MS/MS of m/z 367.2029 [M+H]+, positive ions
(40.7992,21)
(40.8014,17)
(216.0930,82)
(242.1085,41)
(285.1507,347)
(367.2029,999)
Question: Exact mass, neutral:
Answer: 366.1968
Question: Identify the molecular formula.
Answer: C20H23FN6
Question: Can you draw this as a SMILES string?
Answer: Cc1cnn(CCN2CCN(c3ncnc(-c4ccccc4)c3F)CC2)c1
Question: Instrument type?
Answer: Orbitrap ID-X
Question: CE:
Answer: NCE 20%
